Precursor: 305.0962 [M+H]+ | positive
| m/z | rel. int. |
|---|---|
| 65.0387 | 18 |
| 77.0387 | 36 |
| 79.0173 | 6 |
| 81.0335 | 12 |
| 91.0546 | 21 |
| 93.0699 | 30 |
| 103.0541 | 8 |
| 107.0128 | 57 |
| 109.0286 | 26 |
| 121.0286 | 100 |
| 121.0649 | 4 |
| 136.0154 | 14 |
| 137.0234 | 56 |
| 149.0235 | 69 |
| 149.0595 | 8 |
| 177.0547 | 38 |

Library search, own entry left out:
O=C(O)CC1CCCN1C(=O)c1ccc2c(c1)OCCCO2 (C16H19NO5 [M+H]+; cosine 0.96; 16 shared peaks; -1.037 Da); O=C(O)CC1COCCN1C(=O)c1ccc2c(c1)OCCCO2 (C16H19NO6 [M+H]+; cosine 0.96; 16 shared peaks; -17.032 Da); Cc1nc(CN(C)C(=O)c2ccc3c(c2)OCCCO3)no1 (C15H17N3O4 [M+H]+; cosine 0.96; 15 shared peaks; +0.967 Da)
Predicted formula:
C15H16N2O3S
Exercise: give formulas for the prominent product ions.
177.0547 C10H9O3+, 149.0235 C8H5O3+, 137.0234 C7H5O3+, 121.0286 C7H5O2+, 107.0128 C6H3O2+
For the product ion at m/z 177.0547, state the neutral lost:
C5H8N2S
What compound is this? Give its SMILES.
Cc1csc(CNC(=O)c2ccc3c(c2)OCCCO3)n1
MS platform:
Bruker timsTOF Pro 2
CE:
60 eV
Collision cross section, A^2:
173.1
